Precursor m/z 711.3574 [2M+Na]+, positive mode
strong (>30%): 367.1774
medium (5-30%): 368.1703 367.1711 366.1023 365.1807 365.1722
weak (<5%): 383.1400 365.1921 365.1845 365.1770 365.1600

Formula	C18H24N4O3
Instrument	Bruker timsTOF Pro 2
Collision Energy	20 eV
Ccs	263.8
